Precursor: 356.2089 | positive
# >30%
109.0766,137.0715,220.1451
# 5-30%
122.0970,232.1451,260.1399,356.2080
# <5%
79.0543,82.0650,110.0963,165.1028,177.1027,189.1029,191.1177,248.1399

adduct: [M+H]+
neutral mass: 355.2008
formula: C19H25N5O2
smiles: Cc1cc(C)n(CC(=O)N2CC3CCCC3(c3nnc(C4CC4)o3)C2)n1
instrument: Bruker timsTOF Pro 2
collision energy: 40 eV
ccs: 182.4
